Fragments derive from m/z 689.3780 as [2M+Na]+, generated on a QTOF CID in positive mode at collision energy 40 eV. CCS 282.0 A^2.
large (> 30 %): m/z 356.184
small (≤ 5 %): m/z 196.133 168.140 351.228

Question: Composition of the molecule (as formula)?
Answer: C19H27NO4
Question: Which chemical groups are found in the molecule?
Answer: amide; alcohol; benzene ring; piperidine
Question: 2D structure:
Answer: CC1(CO)CCCN(C(=O)c2ccc(OC3CCOCC3)cc2)C1
